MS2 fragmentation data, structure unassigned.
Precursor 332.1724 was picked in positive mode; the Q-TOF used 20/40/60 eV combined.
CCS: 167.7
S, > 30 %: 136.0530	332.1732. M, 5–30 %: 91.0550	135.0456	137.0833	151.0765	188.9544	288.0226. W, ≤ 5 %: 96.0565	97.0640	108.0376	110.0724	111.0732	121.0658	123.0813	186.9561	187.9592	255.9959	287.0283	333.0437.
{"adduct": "[M+H]+", "neutral_mass": "331.1644", "diagnostic_ions": "91.0550 = benzyl/tropylium", "formula": "C16H21N5O3", "groups": "amide; methoxy; secondary amine; benzene ring", "smiles": "c1(OC)cccc(CNC(=O)C2Cn3c(C)nnc3CN2)c1OC"}
